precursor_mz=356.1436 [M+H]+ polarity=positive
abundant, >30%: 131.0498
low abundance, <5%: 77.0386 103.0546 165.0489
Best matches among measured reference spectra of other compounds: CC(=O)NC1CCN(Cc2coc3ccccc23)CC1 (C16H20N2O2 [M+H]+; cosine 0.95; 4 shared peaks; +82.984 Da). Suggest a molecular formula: C19H21N3O2S. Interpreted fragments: 131.0498 C9H7O+. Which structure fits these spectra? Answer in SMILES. CC(=O)NC1(c2nc(C)cs2)CCN(Cc2cc3ccccc3o2)C1. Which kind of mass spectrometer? Bruker timsTOF Pro 2. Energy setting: 40 eV. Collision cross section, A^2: 186.6.
